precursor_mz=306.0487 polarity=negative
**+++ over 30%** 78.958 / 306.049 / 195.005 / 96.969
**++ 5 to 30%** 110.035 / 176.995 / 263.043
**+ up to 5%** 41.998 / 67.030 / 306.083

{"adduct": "[M-H]-", "formula": "C9H14N3O7P", "diagnostic_ions": "96.969 = dihydrogen phosphate, 78.958 = metaphosphate, 41.998 = cyanate", "class": "Nucleosides, nucleotides, and analogues / Pyrimidine nucleotides", "smiles": "Nc1ccn(C2CC(O)C(COP(=O)(O)O)O2)c(=O)n1", "name": "[(2R,3S,5R)-3-hydroxy-5-(2-hydroxy-4-iminopyrimidin-1-yl)oxolan-2-yl]methyl dihydrogen phosphate", "instrument": "Orbitrap ID-X", "collision_energy": "NCE 20/30/60 merged"}
